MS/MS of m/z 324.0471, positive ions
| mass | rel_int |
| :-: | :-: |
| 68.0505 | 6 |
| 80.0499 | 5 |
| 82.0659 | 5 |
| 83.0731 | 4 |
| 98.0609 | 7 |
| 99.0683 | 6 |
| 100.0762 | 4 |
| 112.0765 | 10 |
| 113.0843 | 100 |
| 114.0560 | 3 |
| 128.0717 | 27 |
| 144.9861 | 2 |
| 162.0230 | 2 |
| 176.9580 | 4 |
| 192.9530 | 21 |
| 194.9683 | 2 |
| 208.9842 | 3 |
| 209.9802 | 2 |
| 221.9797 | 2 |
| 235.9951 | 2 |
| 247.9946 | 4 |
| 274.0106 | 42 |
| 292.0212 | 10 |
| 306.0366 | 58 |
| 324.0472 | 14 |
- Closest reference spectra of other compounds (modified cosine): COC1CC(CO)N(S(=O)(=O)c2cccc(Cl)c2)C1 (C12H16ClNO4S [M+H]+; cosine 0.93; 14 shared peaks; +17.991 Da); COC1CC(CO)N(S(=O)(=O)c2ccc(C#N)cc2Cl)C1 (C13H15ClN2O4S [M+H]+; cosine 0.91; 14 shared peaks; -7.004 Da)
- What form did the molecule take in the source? [M+H]+
- Which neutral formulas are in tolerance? C12H15ClFNO4S (+1.2 ppm), C13H10F5NOS (-1.6 ppm), C11H15FNO5PS (+1.7 ppm), C12H9F4NO5 (-5.8 ppm), C12H10ClN5O4 (-7.1 ppm); 88 CHNOPSFCl formulas within 10 ppm
- Identify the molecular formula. C12H15ClFNO4S
- Suggested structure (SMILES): COC1CC(CO)N(S(=O)(=O)c2ccc(F)cc2Cl)C1
- Which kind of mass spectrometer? Bruker timsTOF Pro 2
- Energy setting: 20 eV
- CCS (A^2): 159.3
